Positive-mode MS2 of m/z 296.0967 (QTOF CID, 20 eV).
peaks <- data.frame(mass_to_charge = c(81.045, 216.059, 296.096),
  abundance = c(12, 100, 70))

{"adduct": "[M+H]+", "candidate_formulas": "C14H15ClFN3O (+2.2 ppm), C10H17NO9 (-3.1 ppm), C12H19F2NOS2 (+6.1 ppm); 37 CHNOPSFCl formulas within 10 ppm", "formula": "C14H15ClFN3O", "fragments": "216.059 C10H12ClFNO+; 81.045 C4H5N2+", "name": "2-(2-chloro-4-fluorophenyl)-4-[(1H-imidazol-4-yl)methyl]morpholine", "smiles": "n1c[nH]cc1CN1CCOC(c2ccc(F)cc2Cl)C1"}
